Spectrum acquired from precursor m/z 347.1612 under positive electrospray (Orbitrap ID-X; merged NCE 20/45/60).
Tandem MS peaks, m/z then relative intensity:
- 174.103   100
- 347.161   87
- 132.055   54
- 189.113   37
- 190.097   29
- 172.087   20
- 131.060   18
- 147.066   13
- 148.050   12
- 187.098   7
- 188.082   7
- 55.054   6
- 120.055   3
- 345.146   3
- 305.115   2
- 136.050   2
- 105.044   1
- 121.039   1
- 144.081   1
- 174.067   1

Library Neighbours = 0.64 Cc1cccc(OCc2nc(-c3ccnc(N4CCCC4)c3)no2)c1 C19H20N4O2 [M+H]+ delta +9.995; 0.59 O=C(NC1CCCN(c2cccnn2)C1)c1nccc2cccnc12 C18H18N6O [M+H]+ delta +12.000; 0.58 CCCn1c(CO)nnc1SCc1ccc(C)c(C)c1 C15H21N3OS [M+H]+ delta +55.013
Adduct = [M+H]+
Neutral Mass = 346.1542
Candidate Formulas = C19H18N6O (-0.8 ppm), C16H27FN2OS2 (-2.8 ppm), C18H22N2O5 (+3.0 ppm), C12H24F2N2O7 (-3.6 ppm); 35 CHNOPSFCl formulas within 5 ppm
Formula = C19H18N6O
Fragments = 189.113 C10H13N4+, 187.098 C10H11N4+, 148.050 C7H6N3O+, 147.066 C7H7N4+, 132.055 C7H6N3+, 131.060 C8H7N2+, 55.054 C4H7+
Smiles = c1cnc2[nH]cc(Cc3nc(-c4ccnc(N5CCCC5)c4)no3)c2c1
